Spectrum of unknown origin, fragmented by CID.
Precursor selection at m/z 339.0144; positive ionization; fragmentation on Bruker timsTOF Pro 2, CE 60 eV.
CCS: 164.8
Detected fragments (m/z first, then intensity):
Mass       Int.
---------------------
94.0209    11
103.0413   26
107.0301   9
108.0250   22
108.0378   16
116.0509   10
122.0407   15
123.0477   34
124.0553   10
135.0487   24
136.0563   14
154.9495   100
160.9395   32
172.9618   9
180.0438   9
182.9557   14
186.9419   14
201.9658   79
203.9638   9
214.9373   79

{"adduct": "[M+H]+", "neutral_mass": "338.0066", "precursor_ion": "C14H13BrFN2O2+", "fragments": "214.9373 C7H3BrFNO+; 201.9658 C7H6BrFN+; 154.9495 C6H4Br+", "formula": "C14H12BrFN2O2", "rdbe": "9", "smiles": "Fc1cc(Br)ccc1N(C)C(=O)c1cc(C2CC2)no1"}
